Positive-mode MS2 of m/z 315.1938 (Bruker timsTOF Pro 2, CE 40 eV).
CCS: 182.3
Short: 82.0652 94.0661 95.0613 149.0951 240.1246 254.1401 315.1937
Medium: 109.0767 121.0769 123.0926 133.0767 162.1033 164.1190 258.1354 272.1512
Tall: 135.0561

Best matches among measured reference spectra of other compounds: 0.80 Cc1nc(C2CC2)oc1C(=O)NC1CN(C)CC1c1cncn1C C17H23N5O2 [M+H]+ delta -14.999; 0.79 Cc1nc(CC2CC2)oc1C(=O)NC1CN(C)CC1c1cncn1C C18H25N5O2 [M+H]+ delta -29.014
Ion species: [M+H]+
Molecule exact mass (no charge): 314.1855
Chemical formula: C16H22N6O
Fragment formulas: 272.1512 C14H18N5O+, 164.1190 C9H14N3+, 162.1033 C9H12N3+, 135.0561 C7H7N2O+, 133.0767 C8H9N2+, 123.0926 C7H11N2+, 121.0769 C7H9N2+, 109.0767 C6H9N2+
Molecular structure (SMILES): CN1CC(NC(=O)c2cc3n(n2)CCC3)C(c2cncn2C)C1
